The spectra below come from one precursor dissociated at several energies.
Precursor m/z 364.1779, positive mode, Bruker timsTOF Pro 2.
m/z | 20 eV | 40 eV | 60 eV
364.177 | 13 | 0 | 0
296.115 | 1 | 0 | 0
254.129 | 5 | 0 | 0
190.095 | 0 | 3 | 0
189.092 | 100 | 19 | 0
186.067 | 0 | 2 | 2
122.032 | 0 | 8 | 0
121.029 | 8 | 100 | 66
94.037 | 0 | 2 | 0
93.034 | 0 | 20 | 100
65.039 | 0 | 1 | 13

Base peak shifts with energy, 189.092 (C12H13O2+) first, then 93.034 (C6H5O+) at the top of the ramp.
Q: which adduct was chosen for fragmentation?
[M+H]+
Provide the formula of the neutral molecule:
C20H21N5O2
Best-matching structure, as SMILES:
Cc1ccc(-n2nccc2NC(=O)c2cccc(OC3CCCC3)c2)nn1
Putative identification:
3-(cyclopentyloxy)-N-[1-(6-methylpyridazin-3-yl)-1H-pyrazol-5-yl]benzamide
